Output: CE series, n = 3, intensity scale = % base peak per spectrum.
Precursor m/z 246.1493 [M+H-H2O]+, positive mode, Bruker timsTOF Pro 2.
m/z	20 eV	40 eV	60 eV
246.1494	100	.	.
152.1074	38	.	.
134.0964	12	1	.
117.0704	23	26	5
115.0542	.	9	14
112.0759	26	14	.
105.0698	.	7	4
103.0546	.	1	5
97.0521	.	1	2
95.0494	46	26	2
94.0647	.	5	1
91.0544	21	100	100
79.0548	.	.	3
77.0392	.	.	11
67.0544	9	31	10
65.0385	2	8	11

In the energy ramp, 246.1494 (C15H20NO2+) starts as the base peak and 91.0544 (C7H7+) ends as it.
- Label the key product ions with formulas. 152.1074 C9H14NO+, 134.0964 C9H12N+, 117.0704 C9H9+, 115.0542 C9H7+, 112.0759 C6H10NO+, 95.0494 C6H7O+, 91.0544 C7H7+, 77.0392 C6H5+
- Top-ranked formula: C15H21NO3
- Candidate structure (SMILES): CC1(O)CC(C(=O)NC(CO)Cc2ccccc2)C1
